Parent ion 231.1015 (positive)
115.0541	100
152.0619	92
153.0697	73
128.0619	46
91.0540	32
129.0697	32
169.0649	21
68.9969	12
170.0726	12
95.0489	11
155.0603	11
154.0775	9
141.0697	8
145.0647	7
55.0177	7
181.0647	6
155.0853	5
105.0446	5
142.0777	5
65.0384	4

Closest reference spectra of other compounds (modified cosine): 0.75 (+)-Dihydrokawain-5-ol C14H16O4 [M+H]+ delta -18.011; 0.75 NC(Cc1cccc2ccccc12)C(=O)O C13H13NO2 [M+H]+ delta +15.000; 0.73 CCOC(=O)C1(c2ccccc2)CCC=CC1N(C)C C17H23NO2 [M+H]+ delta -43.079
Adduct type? [M+H]+
Enter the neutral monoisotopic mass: 230.0943
Which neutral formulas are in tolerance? C14H14O3 (-0.3 ppm), C12H16F2S (+0.6 ppm), C8H15N4O2P (+4.2 ppm); 8 CHNOPSFCl formulas within 5 ppm
Determine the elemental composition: C14H14O3
Assign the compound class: Phenylpropanoids and polyketides / Kavalactones
Compound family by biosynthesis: Shikimates and Phenylpropanoids > Styrylpyrones
What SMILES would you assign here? COC1=CC(=O)OC(C=Cc2ccccc2)C1
Compound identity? Kawain
In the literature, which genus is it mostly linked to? Piper
MS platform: Orbitrap ID-X
Which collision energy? NCE 60
